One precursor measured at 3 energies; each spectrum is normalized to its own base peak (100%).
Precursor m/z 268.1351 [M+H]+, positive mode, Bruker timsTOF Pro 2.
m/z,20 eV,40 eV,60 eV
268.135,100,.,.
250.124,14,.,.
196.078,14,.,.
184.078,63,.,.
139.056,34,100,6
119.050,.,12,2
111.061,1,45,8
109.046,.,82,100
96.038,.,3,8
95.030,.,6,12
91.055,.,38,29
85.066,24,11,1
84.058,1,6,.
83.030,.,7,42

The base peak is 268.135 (C14H19FNO3+) when the collision energy is low and 109.046 (C7H6F+) when it is high.
Question: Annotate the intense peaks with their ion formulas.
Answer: 250.124 C14H17FNO2+; 196.078 C10H11FNO2+; 184.078 C9H11FNO2+; 139.056 C8H8FO+; 111.061 C7H8F+; 109.046 C7H6F+; 95.030 C6H4F+; 85.066 C5H9O+
Question: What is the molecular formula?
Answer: C14H18FNO3
Question: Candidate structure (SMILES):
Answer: Cc1ccc(F)c(OCC(=O)NCC2CCCO2)c1
